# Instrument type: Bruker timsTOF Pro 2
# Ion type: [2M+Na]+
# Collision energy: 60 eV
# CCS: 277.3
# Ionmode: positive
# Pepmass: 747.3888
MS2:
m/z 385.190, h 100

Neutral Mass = 362.1994
Formula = C23H26N2O2
